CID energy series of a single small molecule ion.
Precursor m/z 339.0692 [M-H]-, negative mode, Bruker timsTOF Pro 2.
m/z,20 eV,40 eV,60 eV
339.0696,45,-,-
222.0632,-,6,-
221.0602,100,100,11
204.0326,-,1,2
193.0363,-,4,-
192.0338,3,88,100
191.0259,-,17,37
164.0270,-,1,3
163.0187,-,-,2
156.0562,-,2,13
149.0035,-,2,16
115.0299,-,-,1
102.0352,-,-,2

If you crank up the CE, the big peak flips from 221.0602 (C10H10ClN4-) to 192.0338 (C9H7ClN3-).
{"formula": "C14H17ClN4O2S", "smiles": "C=CCCS(=O)(=O)NCCc1nc(-c2ccc(Cl)cc2)n[nH]1", "name": "N-{2-[3-(4-chlorophenyl)-1H-1,2,4-triazol-5-yl]ethyl}but-3-ene-1-sulfonamide"}
